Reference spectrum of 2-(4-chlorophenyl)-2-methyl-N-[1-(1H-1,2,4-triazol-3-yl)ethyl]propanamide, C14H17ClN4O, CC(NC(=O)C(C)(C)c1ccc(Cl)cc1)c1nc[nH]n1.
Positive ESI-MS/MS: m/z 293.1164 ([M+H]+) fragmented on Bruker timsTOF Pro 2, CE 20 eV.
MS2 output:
m/z;Rel. Int.;assignment
96.056;38;C4H6N3+
113.083;13;C4H9N4+
125.016;3;C7H6Cl+
153.047;100;C9H10Cl+
198.064;5;
275.106;2;C14H16ClN4+
293.117;25;C14H18ClN4O+
